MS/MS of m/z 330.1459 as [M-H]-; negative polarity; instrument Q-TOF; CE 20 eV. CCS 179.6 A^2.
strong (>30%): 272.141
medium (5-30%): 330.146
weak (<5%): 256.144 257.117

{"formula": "C17H21N3O4", "smiles": "Cc1nn(C(C)C)cc1C(=O)N(C)c1ccc(OCC(=O)O)cc1", "name": "2-{4-[N-methyl-3-methyl-1-(propan-2-yl)-1H-pyrazole-4-amido]phenoxy}acetic acid"}
